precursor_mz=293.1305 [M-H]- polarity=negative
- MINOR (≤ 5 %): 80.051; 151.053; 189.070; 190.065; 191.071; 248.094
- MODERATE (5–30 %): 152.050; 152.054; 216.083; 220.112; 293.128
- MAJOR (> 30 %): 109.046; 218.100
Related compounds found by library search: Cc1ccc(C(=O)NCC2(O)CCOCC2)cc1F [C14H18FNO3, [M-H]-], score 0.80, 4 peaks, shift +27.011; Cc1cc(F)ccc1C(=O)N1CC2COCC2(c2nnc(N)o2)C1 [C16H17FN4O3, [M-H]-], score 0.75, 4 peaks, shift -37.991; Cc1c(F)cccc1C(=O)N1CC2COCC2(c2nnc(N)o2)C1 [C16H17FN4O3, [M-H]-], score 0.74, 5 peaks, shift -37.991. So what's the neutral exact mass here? 294.1380. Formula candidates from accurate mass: C15H19FN2O3 (-0.7 ppm), C10H20ClFN6O (+2.2 ppm), C16H23O3P (-2.4 ppm), C9H20FN6O2P (+2.8 ppm), C15H19F5 (-9.9 ppm); 24 CHNOPSFCl formulas within 10 ppm. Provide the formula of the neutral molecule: C15H19FN2O3. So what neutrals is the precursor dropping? C2H5NO2 (glycine) to 218.100. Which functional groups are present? carboxylic acid; amide; secondary amine; benzene ring; pyrrolidine; aryl fluoride. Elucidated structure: Cc1cc(C(=O)N2CCC(C)(NCC(=O)O)C2)ccc1F. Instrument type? Bruker timsTOF Pro 2. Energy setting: 40 eV. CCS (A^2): 168.4.
